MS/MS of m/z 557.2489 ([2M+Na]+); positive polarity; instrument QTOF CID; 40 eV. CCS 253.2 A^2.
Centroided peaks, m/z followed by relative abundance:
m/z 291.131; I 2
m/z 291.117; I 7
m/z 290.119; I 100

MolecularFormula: C14H21NO2S.
